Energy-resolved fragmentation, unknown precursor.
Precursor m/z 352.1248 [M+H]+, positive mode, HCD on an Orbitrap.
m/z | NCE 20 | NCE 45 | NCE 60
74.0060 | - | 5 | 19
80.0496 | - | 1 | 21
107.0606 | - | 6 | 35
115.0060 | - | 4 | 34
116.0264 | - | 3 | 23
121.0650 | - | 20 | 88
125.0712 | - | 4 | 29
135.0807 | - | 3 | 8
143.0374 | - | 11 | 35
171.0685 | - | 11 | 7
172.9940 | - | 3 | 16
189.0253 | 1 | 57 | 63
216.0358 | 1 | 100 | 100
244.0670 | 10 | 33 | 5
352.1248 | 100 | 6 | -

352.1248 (C17H23ClN3OS+) rules the low-energy spectrum, and 216.0358 (C8H11ClN3S+) rules the high-energy one.
Which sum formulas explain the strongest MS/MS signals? 244.0670 C10H15ClN3S+, 216.0358 C8H11ClN3S+, 172.9940 C6H6ClN2S+, 121.0650 C8H9O+. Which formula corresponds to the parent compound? C17H22ClN3OS. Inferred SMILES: c1cc(OC)ccc1Cc1c(Cl)nc(SC)nc1N(CC)CC.
